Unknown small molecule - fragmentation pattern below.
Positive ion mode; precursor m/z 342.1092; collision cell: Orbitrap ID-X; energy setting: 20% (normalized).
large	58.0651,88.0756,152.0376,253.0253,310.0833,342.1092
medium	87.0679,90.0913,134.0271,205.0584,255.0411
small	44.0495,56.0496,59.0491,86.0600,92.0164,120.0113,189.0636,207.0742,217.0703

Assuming [M+H]+, what neutral mass results? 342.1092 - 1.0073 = 341.1019 Da.
Formula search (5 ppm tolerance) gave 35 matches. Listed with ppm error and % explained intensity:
C10H15N9O3S +0.2 ppm, 100%
C12H18F3N3O3S -0.5 ppm, 100%
C14H16FN3O6 -1.1 ppm, 100%
Product-ion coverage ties C12H18F3N3O3S with C10H15N9O3S; formula assigned as C12H18F3N3O3S (-0.5 ppm, RDBE 4).
Top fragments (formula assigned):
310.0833 C11H15F3N3O2S+, loss of methanol (CH4O)
253.0253 C8H8F3N2O2S+, loss of C4H11NO
152.0376 C4H10NO3S+, loss of C8H9F3N2
134.0271 C4H8NO2S+, loss of C8H11F3N2O
88.0756 C4H10NO+, loss of C8H9F3N2O2S
87.0679 C4H9NO+, loss of C8H10F3N2O2S
58.0651 C3H8N+, loss of C9H11F3N2O3S
Structural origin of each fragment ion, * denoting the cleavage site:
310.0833 *CCN(C)S(=O)(=O)c1cnc(NCC)c(C(F)(F)F)c1
253.0253 *S(=O)(=O)c1cnc(NCC)c(C(F)(F)F)c1
152.0376 *S(=O)(=O)N(C)CCOC
88.0756 *N(C)CCOC
Compound: CCNc1ncc(S(=O)(=O)N(C)CCOC)cc1C(F)(F)F; Formula: C12H18F3N3O3S
